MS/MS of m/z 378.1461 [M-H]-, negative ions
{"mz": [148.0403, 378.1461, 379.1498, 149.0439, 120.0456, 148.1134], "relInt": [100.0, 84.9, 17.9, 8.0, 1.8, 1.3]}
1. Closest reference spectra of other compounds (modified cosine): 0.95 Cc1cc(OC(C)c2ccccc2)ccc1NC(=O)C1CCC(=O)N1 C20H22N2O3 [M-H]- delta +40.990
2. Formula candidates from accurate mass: C21H21N3O4 (+0.4 ppm), C13H22F5N3O4 (+0.9 ppm), C12H27ClFN3O7 (+3.2 ppm), C11H22ClF4N7O (+6.1 ppm), C14H29F3NO3PS (-6.4 ppm); 92 CHNOPSFCl formulas within 10 ppm
3. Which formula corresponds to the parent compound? C21H21N3O4
4. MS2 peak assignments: 148.0403 C8H6NO2-
5. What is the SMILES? O=C(CCN1C(=O)COc2ccccc21)Nc1cccc(N2CCCC2=O)c1
6. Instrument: Bruker timsTOF Pro 2
7. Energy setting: 20 eV
8. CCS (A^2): 195.6
